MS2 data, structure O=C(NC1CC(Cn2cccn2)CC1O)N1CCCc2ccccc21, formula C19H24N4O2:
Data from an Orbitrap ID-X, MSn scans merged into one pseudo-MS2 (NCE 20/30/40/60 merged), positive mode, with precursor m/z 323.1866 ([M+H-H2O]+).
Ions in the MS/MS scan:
Dominant [>30%]: 69.0444 [C3H5N2+]	79.0540 [C6H7+]	106.0651 [C7H8N+]	134.0962 [C9H12N+]	190.0973 [C10H12N3O+]	323.1863 [C19H23N4O+]
Intermediate [5-30%]: 147.0914 [C9H11N2+]	160.0755 [C10H10NO+]
